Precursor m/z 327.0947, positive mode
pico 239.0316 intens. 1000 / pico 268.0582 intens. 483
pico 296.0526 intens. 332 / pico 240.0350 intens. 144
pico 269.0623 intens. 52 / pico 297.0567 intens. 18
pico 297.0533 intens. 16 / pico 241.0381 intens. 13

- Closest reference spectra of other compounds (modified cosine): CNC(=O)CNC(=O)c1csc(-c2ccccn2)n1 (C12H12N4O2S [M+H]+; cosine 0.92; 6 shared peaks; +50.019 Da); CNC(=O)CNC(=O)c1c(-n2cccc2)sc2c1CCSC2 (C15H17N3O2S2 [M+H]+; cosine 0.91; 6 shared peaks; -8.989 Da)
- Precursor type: [M+H]+
- Determine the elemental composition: C15H13F3N2O3
- Formula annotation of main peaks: 296.0526 C14H9F3NO3+; 268.0582 C13H9F3NO2+; 239.0316 C12H6F3O2+
- double_bond_equivalents: 9
- Give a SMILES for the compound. CNC(=O)CNC(=O)c1ccc(-c2cccc(C(F)(F)F)c2)o1
- Can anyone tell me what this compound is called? N-methyl-2-({5-[3-(trifluoromethyl)phenyl]furan-2-yl}formamido)acetamide
- Which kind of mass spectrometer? Bruker timsTOF Pro 2
- Energy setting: 20 eV
- Collision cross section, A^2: 176.5
